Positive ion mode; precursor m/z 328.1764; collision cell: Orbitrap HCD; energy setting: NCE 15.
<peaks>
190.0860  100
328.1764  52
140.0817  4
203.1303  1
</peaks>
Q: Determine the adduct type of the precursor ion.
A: [M+H]+
Q: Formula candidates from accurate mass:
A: C17H21N5O2 (-1.2 ppm), C12H22ClN9 (+1.4 ppm), C10H26FN7S2 (+4.9 ppm); 15 CHNOPSFCl formulas within 5 ppm
Q: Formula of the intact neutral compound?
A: C17H21N5O2
Q: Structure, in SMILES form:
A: c1cnnn1CC1CN(C(=O)c2ccc(N3CCOCC3)cc2)C1
